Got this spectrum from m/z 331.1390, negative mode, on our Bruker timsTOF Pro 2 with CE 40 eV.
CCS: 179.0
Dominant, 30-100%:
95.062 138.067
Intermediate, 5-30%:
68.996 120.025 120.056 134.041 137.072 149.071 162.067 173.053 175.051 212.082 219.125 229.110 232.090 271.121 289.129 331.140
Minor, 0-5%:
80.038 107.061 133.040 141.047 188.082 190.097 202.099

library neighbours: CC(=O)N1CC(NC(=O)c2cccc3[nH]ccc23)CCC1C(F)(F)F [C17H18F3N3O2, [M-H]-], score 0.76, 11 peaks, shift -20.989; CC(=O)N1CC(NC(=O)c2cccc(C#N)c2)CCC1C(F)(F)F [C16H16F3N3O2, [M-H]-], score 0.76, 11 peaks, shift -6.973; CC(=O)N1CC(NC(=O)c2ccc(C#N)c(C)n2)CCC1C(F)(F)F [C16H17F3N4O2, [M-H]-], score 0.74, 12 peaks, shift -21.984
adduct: [M-H]-
candidate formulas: C9H25N4O7P (+0.6 ppm), C14H19F3N4O2 (+0.8 ppm), C12H25FO9 (-6.0 ppm), C13H25N4O2PS (+8.1 ppm); 51 CHNOPSFCl formulas within 10 ppm
formula: C14H19F3N4O2
fragments: 289.129 C12H16F3N4O-; 271.121 C14H15N4O2-; 229.110 C12H13N4O-; 219.125 C11H15N4O-; 162.067 C8H8N3O-; 149.071 C8H9N2O-; 138.067 C6H8N3O-; 95.062 C5H7N2-
smiles: CCc1cc(C(=O)NC2CCC(C(F)(F)F)N(C(C)=O)C2)[nH]n1
